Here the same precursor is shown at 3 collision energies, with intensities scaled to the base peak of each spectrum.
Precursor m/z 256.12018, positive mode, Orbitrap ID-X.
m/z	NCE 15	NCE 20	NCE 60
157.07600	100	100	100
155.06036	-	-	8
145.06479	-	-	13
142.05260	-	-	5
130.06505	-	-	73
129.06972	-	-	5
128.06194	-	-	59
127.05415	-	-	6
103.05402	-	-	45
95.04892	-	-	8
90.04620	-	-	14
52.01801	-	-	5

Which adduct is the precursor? [M+H]+. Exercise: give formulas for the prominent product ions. 157.07600 C10H9N2+; 90.04620 C7H6+. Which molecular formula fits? C13H13N5O. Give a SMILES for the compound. OCc1cn(Cc2ccc(-n3cccn3)cc2)nn1.
